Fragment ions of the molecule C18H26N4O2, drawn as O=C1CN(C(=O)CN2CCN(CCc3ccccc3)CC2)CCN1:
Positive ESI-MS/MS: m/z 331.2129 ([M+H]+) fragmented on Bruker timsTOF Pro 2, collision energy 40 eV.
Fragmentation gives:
70.066; 24
98.085; 17
105.071; 50
112.100; 21
156.126; 29
160.113; 54
171.150; 55
203.154; 100
